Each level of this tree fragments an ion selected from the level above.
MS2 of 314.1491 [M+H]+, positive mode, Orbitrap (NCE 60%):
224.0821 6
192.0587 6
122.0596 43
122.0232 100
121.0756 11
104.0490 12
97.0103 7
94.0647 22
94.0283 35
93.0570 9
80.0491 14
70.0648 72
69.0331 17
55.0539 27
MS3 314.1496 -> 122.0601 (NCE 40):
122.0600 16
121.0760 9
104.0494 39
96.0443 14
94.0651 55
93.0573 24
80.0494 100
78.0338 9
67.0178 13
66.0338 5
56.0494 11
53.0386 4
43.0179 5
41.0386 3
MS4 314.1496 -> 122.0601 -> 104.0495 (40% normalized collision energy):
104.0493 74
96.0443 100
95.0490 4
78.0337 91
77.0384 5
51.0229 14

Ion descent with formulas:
C17H20N3O3+ -(C10H12N2O2)-> C7H8NO+ -(H2O)-> C7H6N+
{"formula": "C17H19N3O3", "smiles": "OC(CNC(=O)c1ccnc(OCC2CC2)c1)c1ccccn1"}
